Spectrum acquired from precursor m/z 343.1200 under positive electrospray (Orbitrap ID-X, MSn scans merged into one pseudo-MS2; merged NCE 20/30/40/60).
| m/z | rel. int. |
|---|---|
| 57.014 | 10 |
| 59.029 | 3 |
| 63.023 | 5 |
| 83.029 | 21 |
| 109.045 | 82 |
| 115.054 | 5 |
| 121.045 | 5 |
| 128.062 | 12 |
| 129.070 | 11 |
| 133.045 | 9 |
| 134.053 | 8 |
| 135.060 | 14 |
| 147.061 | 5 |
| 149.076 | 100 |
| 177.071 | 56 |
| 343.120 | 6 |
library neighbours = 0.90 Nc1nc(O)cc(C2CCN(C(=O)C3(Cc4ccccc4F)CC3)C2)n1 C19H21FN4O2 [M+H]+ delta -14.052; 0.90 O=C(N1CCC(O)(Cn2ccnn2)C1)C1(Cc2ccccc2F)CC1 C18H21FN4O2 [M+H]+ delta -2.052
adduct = [M+H]+
candidate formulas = C14H20Cl2N6 (+0.2 ppm), C17H15FN4O3 (-0.3 ppm), C15H17F3N4S (+0.4 ppm), C11H20ClF5N2O2 (-1.8 ppm), C14H16F2N4O4 (-3.6 ppm); 41 CHNOPSFCl formulas within 5 ppm
formula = C17H15FN4O3
fragments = 149.076 C10H10F+; 135.060 C9H8F+; 109.045 C7H6F+
smiles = Cn1cc(-c2noc(C3(Cc4ccc(F)cc4)CC3)n2)c(=O)[nH]c1=O
